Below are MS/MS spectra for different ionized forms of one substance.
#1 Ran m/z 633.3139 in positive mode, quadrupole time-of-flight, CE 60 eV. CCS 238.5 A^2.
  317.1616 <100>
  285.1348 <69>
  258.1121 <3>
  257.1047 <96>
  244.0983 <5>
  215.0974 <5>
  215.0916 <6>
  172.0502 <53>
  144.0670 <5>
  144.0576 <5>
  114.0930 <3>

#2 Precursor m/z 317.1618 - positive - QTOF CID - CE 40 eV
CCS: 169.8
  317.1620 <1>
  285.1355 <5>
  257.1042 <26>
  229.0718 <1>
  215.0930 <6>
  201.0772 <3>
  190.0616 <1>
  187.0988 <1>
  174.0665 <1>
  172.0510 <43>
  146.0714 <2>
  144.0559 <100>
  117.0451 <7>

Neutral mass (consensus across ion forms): 316.1533 from 633.3139 as [2M+H]+, 316.1545 from 317.1618 as [M+H]+
Formula: C16H20N4O3
Fragments: from the [M+H]+ precursor, 257.1042 C13H13N4O2+, 215.0930 C11H11N4O+, 172.0510 C9H6N3O+, 144.0559 C8H6N3+, 117.0451 C7H5N2+
Smiles: COCCC1COCCN1C(=O)c1ccnc(-c2ncc[nH]2)c1
